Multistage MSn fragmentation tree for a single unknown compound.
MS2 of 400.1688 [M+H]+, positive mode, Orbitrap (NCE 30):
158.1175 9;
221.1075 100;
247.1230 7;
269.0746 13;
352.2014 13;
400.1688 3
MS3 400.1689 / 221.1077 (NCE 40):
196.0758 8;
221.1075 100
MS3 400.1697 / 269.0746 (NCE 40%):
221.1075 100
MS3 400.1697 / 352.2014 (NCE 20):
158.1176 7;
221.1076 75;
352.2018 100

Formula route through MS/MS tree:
C21H26N3O3S+, minus C6H13NO3S gives C15H13N2+
C21H26N3O3S+, minus C6H13NO2 gives C15H13N2OS+
C21H26N3O3S+, minus OS gives C21H26N3O2+
Give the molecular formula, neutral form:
C21H25N3O3S
Give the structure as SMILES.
[O-][S+]1c2ccccc2N=C(N2CCN(CCOCCO)CC2)c2ccccc21
What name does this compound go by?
Quetiapine Sulfoxide
